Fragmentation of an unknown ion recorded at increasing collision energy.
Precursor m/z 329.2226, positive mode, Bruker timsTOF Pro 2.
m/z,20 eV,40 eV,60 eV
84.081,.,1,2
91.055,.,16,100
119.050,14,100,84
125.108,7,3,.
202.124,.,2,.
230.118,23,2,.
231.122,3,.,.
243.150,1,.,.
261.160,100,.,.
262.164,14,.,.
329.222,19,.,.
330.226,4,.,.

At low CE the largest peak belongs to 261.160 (C15H21N2O2+); by high CE, 91.055 (C7H7+) is largest.
Q: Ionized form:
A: [M+H]+
Q: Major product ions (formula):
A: 261.160 C15H21N2O2+; 230.118 C14H16NO2+; 119.050 C8H7O+; 91.055 C7H7+
Q: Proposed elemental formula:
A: C20H28N2O2
Q: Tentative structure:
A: C(=O)(C1CCCN(C(=O)c2ccc(C)cc2)C1)N(C)C(C)C1CC1
